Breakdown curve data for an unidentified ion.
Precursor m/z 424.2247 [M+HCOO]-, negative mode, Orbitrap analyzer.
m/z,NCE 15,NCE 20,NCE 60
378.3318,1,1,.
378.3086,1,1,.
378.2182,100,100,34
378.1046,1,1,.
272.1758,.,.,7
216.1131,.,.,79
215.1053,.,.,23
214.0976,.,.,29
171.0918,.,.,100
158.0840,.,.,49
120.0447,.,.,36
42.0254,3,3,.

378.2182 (C23H28N3O2-) dominates at low energy and 171.0918 (C11H11N2-) at high energy.
Q: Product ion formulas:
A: 378.2182 C23H28N3O2-, 216.1131 C12H14N3O-, 214.0976 C12H12N3O-, 171.0918 C11H11N2-, 158.0840 C10H10N2-, 120.0447 C7H6NO-
Q: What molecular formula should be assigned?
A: C23H29N3O2
Q: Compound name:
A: N-[(4-BUTOXYPHENYL)METHYL]-3-(2-ETHYL-1H-1,3-BENZODIAZOL-5-YL)PROPANAMIDE
Q: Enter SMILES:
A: CCCCOc1ccc(CNC(=O)CCc2ccc3nc(CC)[nH]c3c2)cc1
